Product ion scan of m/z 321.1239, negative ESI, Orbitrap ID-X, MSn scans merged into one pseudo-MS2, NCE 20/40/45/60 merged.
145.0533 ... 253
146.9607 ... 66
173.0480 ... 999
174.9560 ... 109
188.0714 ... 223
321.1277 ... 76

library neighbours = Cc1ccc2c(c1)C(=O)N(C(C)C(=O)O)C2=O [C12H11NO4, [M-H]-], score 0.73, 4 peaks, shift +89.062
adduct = [M-H]-
candidate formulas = C19H18N2O3 (-1.8 ppm), C14H18F4N2O2 (+2.3 ppm), C13H24Cl2N4O (-4.8 ppm), C9H19ClF4N6 (+4.9 ppm); 25 CHNOPSFCl formulas within 5 ppm
formula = C19H18N2O3
fragments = 188.0714 C11H10NO2-, 173.0480 C10H7NO2-, 145.0533 C9H7NO-
smiles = COc1cccc2c(=O)cc(C)n(CC(=O)Nc3ccccc3)c12
